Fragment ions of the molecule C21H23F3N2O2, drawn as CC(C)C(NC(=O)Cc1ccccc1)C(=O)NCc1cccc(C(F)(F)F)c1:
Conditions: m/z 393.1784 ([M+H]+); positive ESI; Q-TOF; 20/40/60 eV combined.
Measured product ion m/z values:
ions = [(72.0821,22,"C4H10N+"),(91.0551,17),(159.0423,7,"C8H6F3+"),(176.0700,4,"C10H10NO2+"),(190.1235,100),(218.1180,41,"C13H16NO2+"),(275.1387,2,"C13H18F3N2O+")]
CCS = 265.2
